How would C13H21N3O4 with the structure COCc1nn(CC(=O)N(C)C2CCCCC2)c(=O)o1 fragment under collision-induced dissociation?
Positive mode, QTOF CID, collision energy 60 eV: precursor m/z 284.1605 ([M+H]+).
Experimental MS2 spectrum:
113.0347:45[C4H5N2O2+] 112.1133:68[C7H14N+] 107.0300:34 101.0716:24[C4H9N2O+] 99.0554:105[C4H7N2O+] 98.0727:64 85.0403:999[C3H5N2O+] 83.0859:476[C6H11+] 81.0701:25[C6H9+] 79.0543:42[C6H7+] 72.0454:267[C3H6NO+] 69.0450:27[C3H5N2+]
